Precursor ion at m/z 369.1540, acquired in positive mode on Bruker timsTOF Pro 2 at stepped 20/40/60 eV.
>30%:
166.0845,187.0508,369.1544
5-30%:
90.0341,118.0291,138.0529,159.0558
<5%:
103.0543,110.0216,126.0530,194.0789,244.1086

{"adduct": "[M+H]+", "candidate_formulas": "C10H19F3N10S (+0.1 ppm), C12H25N4O7P (+1.7 ppm), C17H19F3N4O2 (+1.9 ppm); 89 CHNOPSFCl formulas within 10 ppm", "formula": "C17H19F3N4O2", "precursor_ion": "C17H20F3N4O2+", "fragments": "194.0789 C8H11F3NO+; 187.0508 C10H7N2O2+; 166.0845 C7H11F3N+; 159.0558 C9H7N2O+; 138.0529 C5H7F3N+; 118.0291 C7H4NO+; 110.0216 C3H3F3N+; 90.0341 C6H4N+", "smiles": "Cc1nnc(-c2ccc(C(=O)N3CCCN(CC(F)(F)F)CC3)cc2)o1"}
